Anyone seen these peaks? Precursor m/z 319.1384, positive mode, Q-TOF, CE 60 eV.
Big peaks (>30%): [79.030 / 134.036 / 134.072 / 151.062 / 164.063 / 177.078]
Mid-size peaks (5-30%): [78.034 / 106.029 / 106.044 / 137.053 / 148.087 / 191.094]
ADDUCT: [M+H]+
NEUTRAL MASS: 318.1304
FORMULA: C13H17F3N4O2
RDBE: 6
SMILES: CC1(C)CN(c2ccc(C(N)=O)nn2)CC(C)(C(F)(F)F)O1
NAME: 6-[2,2,6-trimethyl-6-(trifluoromethyl)morpholin-4-yl]pyridazine-3-carboxamide
